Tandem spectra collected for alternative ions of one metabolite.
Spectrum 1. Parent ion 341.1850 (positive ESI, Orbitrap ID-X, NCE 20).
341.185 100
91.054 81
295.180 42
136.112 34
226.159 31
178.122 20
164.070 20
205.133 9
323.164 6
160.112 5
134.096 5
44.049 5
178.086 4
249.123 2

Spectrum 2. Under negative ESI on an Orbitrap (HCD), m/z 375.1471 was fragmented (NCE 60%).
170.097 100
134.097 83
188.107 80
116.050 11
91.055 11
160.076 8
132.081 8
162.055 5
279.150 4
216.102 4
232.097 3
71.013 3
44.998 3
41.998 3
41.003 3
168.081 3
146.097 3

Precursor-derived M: 340.1777 from 341.1850 as [M+H]+, 340.1777 from 375.1471 as [M+Cl]-.
1. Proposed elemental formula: C20H24N2O3
2. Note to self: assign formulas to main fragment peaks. from the [M+H]+ precursor, 295.180 C19H23N2O+; 178.122 C11H16NO+; 164.070 C9H10NO2+; 136.112 C9H14N+; 91.054 C7H7+
3. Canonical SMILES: CCc1cccc(C)c1NC(=O)CC(NCc1ccccc1)C(=O)O
